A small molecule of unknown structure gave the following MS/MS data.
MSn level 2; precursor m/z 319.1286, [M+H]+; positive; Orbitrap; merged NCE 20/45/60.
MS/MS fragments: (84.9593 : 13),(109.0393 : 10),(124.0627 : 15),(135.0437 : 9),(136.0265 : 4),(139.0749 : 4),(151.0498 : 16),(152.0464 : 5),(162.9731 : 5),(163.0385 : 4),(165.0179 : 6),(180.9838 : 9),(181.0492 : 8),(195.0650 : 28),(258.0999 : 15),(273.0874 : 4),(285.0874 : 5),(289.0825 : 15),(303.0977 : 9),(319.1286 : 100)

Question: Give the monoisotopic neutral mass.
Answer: 318.1216
Question: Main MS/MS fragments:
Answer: 303.0977 C15H15N2O5+; 289.0825 C14H13N2O5+; 258.0999 C14H14N2O3+; 195.0650 C10H11O4+; 151.0498 C7H7N2O2+; 135.0437 C8H7O2+; 124.0627 C6H8N2O+; 109.0393 C5H5N2O+
Question: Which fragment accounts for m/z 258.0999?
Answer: C14H14N2O3+
Question: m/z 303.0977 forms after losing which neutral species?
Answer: CH4
Question: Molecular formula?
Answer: C16H18N2O5
Question: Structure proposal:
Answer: COc1ccc(NC(=O)c2cc(OC)c(OC)c(OC)c2)cn1
